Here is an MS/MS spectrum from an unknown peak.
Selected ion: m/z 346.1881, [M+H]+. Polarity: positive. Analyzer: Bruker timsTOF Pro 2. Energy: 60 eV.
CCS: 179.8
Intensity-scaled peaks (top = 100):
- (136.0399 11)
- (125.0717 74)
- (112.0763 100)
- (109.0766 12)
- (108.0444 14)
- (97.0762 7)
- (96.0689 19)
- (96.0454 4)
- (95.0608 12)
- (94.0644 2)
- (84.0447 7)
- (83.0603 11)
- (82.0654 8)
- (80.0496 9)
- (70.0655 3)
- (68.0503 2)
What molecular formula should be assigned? C17H23N5O3
Report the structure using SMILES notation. CN1CCOC(CNC(=O)c2ncoc2C2CC2)C1c1cncn1C
